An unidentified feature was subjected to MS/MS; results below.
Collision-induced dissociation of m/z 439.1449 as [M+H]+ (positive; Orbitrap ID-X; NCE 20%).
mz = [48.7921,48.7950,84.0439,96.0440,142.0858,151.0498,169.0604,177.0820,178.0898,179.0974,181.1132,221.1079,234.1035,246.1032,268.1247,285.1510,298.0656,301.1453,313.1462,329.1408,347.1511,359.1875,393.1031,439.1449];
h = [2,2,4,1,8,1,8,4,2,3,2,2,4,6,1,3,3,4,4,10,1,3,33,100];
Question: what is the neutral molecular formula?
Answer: C19H23FN4O5S
Question: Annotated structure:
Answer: CCOC(=O)C1=CN(CC(=O)N2CCN(c3ccc(F)cc3)CC2)S(=O)(=O)N=C1C
